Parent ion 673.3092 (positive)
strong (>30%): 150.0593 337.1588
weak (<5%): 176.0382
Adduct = [2M+H]+
Neutral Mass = 336.1508
Formula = C17H24N2O3S
Precursor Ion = C34H49N4O6S2+
Fragments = 176.0382 C6H10NO3S+, 150.0593 C5H12NO2S+
Smiles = C1CN(C(=O)NCC2CC(c3ccccc3)C2)CC1S(C)(=O)=O
Name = 3-methanesulfonyl-N-[(3-phenylcyclobutyl)methyl]pyrrolidine-1-carboxamide
Instrument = Bruker timsTOF Pro 2
Collision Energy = 20/40/60 eV combined
Ccs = 251.5
